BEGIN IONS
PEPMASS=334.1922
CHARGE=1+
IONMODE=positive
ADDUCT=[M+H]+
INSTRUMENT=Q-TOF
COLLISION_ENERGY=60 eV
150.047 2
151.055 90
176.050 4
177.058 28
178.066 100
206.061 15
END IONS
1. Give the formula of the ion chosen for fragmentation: C21H24N3O+
2. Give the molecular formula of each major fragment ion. 206.061 C14H8NO+, 178.066 C13H8N+, 177.058 C13H7N+, 176.050 C13H6N+, 151.055 C12H7+
3. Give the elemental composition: C21H23N3O
4. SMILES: CN(C)C1CCN(C(=O)c2ccccc2-c2ccccc2C#N)CC1
5. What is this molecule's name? 2'-[4-(dimethylamino)piperidine-1-carbonyl]-[1,1'-biphenyl]-2-carbonitrile
